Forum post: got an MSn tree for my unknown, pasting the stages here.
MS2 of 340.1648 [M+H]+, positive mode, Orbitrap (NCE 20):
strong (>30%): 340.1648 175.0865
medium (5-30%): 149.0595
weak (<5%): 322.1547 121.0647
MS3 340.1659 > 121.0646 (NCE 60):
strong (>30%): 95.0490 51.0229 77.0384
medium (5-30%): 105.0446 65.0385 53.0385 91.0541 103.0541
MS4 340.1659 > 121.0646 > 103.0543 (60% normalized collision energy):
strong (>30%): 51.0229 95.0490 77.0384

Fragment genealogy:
C19H22N3O3+ -(C11H13N3O2)-> C8H9O+ -(H2O)-> C8H7+
Q: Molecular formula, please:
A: C19H21N3O3
Q: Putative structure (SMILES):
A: c1(C(=O)NCCc2nc(-c3ccco3)cn2C)ccccc1OCC
